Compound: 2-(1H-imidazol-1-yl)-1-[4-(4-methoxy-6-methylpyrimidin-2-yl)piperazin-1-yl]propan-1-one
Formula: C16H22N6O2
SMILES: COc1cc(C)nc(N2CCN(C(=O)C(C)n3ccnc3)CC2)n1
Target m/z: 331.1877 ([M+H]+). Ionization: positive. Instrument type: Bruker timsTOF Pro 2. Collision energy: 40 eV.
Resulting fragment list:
84.0458		4 [C4H6NO+]
107.0612		3 [C6H7N2+]
123.0561		9 [C6H7N2O+]
140.0828		46 [C6H10N3O+]
152.0828		16 [C7H10N3O+]
164.0824		12 [C8H10N3O+]
166.0984		100 [C8H12N3O+]
178.0981		7 [C9H12N3O+]
179.0943		9 [C8H11N4O+]
180.1136		3 [C9H14N3O+]
190.0981		10 [C10H12N3O+]
191.0968		3
192.1138		89 [C10H14N3O+]
206.1168		15
207.1250		78 [C10H15N4O+]
209.1411		14 [C10H17N4O+]
235.1206		4 [C11H15N4O2+]
235.1570		15 [C12H19N4O+]
245.1397		3 [C13H17N4O+]
263.1513		8 [C13H19N4O2+]
